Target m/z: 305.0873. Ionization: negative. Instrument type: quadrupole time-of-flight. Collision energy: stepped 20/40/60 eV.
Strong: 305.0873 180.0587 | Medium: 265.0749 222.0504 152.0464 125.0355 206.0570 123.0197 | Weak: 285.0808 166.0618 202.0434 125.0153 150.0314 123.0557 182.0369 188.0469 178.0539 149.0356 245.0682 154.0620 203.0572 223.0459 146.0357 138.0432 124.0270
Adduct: [M-H]-
Formula: C11H13F3N4O3
Name: 3-methyl-6-[3-oxo-4-(2,2,2-trifluoroethyl)piperazin-1-yl]-1,2,3,4-tetrahydropyrimidine-2,4-dione
Smiles: C(N1CCN(c2cc(=O)n(C)c(=O)[nH]2)CC1=O)C(F)(F)F
